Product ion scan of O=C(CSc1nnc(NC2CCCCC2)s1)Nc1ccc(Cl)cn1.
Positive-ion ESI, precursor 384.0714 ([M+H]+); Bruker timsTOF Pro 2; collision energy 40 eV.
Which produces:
83.086(29) <C6H11+>, 98.035(26), 141.022(29), 142.069(16), 169.017(100), 173.980(24) <C4H4N3OS2+>, 256.058(38) <C10H14N3OS2+>
